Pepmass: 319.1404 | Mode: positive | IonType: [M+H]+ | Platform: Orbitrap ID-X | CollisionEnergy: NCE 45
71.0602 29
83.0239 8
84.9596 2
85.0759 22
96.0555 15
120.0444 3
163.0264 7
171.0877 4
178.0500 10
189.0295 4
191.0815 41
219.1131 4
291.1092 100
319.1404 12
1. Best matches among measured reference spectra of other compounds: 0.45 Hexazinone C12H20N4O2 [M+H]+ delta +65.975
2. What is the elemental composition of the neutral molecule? C15H18N4O4
3. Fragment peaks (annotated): 291.1092 C13H15N4O4+; 171.0877 C6H11N4O2+
4. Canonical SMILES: CCOC(=O)c1ccc(Oc2nc(OC)nc(N(C)C)n2)cc1
5. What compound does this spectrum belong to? ethyl 4-{[4-(dimethylamino)-6-methoxy-1,3,5-triazin-2-yl]oxy}benzoate
